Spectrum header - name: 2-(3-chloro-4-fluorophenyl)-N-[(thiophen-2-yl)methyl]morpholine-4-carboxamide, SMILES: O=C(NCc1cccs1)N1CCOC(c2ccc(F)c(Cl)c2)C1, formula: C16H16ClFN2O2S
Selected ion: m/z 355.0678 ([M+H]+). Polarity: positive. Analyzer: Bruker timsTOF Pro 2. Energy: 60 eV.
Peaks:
**big peaks (over 30%)** 97.011
**mid-size peaks (5 to 30%)** 70.029, 137.064, 143.006, 148.057
**small peaks (up to 5%)** 72.045, 146.053
